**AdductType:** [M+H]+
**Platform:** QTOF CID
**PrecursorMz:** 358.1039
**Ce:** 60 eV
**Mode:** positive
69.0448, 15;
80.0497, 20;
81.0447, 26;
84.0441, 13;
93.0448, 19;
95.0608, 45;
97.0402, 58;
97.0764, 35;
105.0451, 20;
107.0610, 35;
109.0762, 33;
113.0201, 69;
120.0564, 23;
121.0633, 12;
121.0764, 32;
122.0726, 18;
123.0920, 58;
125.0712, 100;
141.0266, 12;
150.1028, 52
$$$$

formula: C15H17F2N3O3S
rdbe: 8
groups: sulfonamide; benzene ring; morpholine; pyrazole; aryl fluoride
smiles: CCn1cc(C2CN(S(=O)(=O)c3cc(F)ccc3F)CCO2)cn1
